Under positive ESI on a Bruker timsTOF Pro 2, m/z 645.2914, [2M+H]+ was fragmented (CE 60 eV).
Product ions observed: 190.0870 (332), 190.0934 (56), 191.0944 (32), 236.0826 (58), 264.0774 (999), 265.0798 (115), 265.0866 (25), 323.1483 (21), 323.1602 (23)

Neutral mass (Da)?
322.1430
Identify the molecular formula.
C18H18N4O2
What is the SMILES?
c1(C(=O)Nc2cccc3cn[nH]c23)cccc(C(=O)NCCC)c1
Structure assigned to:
N1-(1H-indazol-7-yl)-N3-propylbenzene-1,3-dicarboxamide
